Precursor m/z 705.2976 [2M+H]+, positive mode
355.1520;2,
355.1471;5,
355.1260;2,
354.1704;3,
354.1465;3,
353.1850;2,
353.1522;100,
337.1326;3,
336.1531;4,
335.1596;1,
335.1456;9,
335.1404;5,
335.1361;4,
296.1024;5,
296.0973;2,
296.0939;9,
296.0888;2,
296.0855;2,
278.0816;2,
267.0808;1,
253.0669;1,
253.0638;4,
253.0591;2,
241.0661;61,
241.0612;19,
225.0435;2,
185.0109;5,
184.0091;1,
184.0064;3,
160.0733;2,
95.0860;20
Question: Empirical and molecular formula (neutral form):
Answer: C17H24N2O4S
Question: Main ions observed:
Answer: 353.1522 C17H25N2O4S+; 296.0939 C14H18NO4S+; 253.0638 C11H13N2O3S+; 95.0860 C7H11+
Question: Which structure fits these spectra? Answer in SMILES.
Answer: C=CCNC(=O)c1cccc(S(=O)(=O)NC2CCC(CO)CC2)c1
Question: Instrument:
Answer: Bruker timsTOF Pro 2
Question: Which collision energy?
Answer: 40 eV
Question: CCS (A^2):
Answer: 267.1
